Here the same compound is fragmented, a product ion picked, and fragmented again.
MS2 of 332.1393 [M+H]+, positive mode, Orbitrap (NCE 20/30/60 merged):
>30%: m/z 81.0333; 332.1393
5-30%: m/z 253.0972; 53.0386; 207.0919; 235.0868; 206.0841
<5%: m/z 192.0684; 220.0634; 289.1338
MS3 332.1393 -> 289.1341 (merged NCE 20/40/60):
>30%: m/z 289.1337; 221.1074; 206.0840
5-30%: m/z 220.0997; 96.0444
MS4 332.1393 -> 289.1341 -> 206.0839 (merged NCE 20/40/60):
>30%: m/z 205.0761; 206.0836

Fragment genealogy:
C20H18N3O2+ -(CHNO)-> C19H17N2O+ -(C5H7O)-> C14H10N2+
1. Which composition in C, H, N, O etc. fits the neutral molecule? C20H17N3O2
2. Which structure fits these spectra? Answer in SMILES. Cc1ccc(-c2c(C(=O)NCc3ccco3)nc3ccccn23)cc1
3. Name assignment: N-[(FURAN-2-YL)METHYL]-3-(4-METHYLPHENYL)IMIDAZO[1,2-A]PYRIDINE-2-CARBOXAMIDE
